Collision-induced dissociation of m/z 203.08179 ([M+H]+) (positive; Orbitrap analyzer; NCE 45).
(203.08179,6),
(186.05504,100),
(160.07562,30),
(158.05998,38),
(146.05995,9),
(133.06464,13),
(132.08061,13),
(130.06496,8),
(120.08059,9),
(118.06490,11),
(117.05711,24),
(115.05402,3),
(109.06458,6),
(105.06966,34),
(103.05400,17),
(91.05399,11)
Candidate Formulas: C11H10N2O2 (+1.4 ppm), C6H13F3N2S (-3.2 ppm), C8H11FN2O3 (-4.2 ppm), C8H14ClF3 (+4.5 ppm)
Formula: C11H10N2O2
Class: Ethers
Smiles: Cc1cccc(Oc2cnc(=O)[nH]c2)c1
Name: Tolimidone
